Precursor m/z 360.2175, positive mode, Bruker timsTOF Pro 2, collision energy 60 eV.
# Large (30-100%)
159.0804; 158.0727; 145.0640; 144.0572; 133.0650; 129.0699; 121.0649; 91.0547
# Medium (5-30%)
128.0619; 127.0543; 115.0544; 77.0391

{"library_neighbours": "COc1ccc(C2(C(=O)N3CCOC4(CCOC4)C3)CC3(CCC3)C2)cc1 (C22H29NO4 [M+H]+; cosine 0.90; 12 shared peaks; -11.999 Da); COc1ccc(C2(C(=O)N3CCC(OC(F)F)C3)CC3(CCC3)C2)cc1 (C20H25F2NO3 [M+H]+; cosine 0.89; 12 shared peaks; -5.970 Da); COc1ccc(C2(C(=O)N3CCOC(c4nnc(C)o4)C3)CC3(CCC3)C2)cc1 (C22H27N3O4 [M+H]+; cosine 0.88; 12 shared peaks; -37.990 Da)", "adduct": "[M+H]+", "formula": "C21H29NO4", "precursor_ion": "C21H30NO4+", "fragments": "159.0804 C11H11O+, 158.0727 C11H10O+, 145.0640 C10H9O+, 144.0572 C10H8O+, 133.0650 C9H9O+, 129.0699 C10H9+, 121.0649 C8H9O+, 91.0547 C7H7+", "diagnostic_ions": "77.0391 = phenyl", "smiles": "COc1ccc(C2(C(=O)NCC3(O)CCOC3C)CC3(CCC3)C2)cc1"}
